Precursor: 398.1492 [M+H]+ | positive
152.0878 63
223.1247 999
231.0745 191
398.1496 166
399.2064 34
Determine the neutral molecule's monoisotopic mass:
397.1413
Chemical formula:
C19H19F4N3O2
Key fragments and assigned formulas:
231.0745 C10H10F3N2O+, 223.1247 C12H16FN2O+
Annotated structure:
CN(CC(=O)NCCc1ccc(F)cc1)CC(=O)Nc1ccc(F)c(F)c1F
Instrument:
Bruker timsTOF Pro 2
CE:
20 eV
Collision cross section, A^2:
188.9
